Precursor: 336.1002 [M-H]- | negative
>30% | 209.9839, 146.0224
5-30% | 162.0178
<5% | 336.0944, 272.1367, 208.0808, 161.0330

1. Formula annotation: C13H18F3N3O2S
2. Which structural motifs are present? tertiary amine; sulfonamide; pyridine; trifluoromethyl
3. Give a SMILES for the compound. CN(C)C(CNS(=O)(=O)c1ccc(C(F)(F)F)nc1)C1CC1
4. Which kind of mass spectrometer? Bruker timsTOF Pro 2
5. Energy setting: 40 eV
6. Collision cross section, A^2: 173.4
